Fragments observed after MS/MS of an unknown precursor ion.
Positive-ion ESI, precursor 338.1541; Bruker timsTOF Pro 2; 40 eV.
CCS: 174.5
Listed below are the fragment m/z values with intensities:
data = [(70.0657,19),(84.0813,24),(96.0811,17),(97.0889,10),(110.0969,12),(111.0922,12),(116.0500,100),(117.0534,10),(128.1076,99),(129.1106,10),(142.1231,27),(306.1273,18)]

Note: [M+H]+ assumed; M = 338.1541 - 1.0073 = 337.1468 Da.
Accurate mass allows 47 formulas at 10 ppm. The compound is C16H23N3O3S (+2.4 ppm, 7 rings plus double bonds).
Going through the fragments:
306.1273 C15H20N3O2S+, loss of methanol (CH4O)
142.1231 C8H16NO+, loss of C8H8N2O2S
128.1076 C7H14NO+, loss of C9H10N2O2S
116.0500 C8H6N+, loss of C8H18N2O3S
96.0811 C6H10N+, loss of C10H14N2O3S
84.0813 C5H10N+, loss of C11H14N2O3S
70.0657 C4H8N+, loss of C12H16N2O3S; pyrrolinium (proline/pyrrolidine immonium)
Identified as COCCN1CCCC1CNS(=O)(=O)Cc1cccc(C#N)c1 (molecular formula C16H23N3O3S).
